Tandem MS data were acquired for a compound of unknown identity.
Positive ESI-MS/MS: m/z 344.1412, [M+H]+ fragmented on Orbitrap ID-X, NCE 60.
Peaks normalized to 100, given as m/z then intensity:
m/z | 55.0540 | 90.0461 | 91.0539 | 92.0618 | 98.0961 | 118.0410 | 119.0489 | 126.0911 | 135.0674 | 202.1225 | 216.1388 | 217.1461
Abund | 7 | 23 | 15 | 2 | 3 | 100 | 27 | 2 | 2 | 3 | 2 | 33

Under [M+H]+, neutral M equals 344.1412 - 1.0073 = 343.1339 Da.
Accurate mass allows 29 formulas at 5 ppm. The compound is C20H22ClNO2 (0.0 ppm, 10 rings plus double bonds).
MS2 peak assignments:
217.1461 C14H19NO+, loss of C6H4ClO
119.0489 C8H7O+, loss of C12H16ClNO
98.0961 C6H12N+, loss of C14H11ClO2
91.0539 C7H7+, loss of C13H16ClNO2; benzyl/tropylium
90.0461 C7H6+, loss of C13H17ClNO2
55.0540 C4H7+, loss of C16H16ClNO2
Fragments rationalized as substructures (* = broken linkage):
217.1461 *Cc1cccc(C(=O)N2CCCCC2C)c1
119.0489 *Cc1cccc(C(*)=O)c1
98.0961 *N1CCCCC1C
91.0539 *Cc1cccc(*)c1
The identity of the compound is CC1CCCCN1C(=O)c1cccc(COc2ccccc2Cl)c1, formula C20H22ClNO2.
